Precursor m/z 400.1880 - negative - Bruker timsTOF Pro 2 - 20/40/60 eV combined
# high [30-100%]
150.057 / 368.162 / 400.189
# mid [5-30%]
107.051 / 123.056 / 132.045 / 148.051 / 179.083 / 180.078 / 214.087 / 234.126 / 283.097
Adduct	[M-H]-
Neutral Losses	CH4O (methanol) to 368.162
Formula	C21H27N3O5
Smiles	COC1(c2nc(C3CCOCC3)no2)CCN(C(=O)c2cc(C)ccc2O)CC1
